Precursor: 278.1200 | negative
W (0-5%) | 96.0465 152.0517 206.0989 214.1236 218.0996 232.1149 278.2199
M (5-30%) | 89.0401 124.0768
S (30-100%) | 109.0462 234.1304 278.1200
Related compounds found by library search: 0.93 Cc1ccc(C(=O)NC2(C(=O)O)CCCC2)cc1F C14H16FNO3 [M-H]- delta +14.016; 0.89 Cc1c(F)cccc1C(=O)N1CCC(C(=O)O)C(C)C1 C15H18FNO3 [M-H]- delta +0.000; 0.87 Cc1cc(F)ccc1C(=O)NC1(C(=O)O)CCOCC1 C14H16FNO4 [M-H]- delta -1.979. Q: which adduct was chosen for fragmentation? [M-H]-. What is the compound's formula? C15H18FNO3. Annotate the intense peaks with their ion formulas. 234.1304 C14H17FNO-; 152.0517 C8H7FNO-; 124.0768 C7H10NO-; 109.0462 C7H6F-; 89.0401 C7H5-. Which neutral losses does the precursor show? CO2 (carbon dioxide) to 234.1304. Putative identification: 2-[1-(3-fluoro-2-methylbenzoyl)piperidin-4-yl]acetic acid. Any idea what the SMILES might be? Cc1c(F)cccc1C(=O)N1CCC(CC(=O)O)CC1. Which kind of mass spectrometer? Bruker timsTOF Pro 2. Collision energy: stepped 20/40/60 eV. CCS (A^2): 174.4.
